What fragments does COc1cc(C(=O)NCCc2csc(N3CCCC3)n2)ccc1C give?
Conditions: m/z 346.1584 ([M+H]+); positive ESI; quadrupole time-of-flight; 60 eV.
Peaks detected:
[85.0114, 41]
[91.0552, 9] "C7H7+"
[97.0766, 4]
[112.0222, 2] "C5H6NS+"
[121.0659, 2] "C8H9O+"
[127.0333, 4] "C5H7N2S+"
[136.0997, 2]
[139.0330, 24] "C6H7N2S+"
[149.0605, 4] "C9H9O2+"
[179.0644, 5] "C9H11N2S+"
[181.0799, 100] "C9H13N2S+"
Ion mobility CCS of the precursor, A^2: 186.5
